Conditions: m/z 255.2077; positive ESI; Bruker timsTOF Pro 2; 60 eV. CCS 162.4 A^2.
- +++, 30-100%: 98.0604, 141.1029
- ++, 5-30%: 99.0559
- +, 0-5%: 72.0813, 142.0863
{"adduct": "[M+H]+", "formula": "C14H26N2O2", "smiles": "CC1CCCCC1OCCNC(=O)N1CCCC1"}
